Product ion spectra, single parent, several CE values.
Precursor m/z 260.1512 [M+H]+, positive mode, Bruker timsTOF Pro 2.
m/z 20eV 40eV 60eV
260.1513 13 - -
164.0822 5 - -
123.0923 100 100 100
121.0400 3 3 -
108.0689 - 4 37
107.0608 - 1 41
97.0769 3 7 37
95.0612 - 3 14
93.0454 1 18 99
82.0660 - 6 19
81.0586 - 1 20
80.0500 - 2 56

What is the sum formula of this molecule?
C13H17N5O
Assigned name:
N-[1-(1,5-dimethyl-1H-pyrazol-4-yl)ethyl]-5-methylpyrazine-2-carboxamide
Assigned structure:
Cc1cnc(C(=O)NC(C)c2cnn(C)c2C)cn1
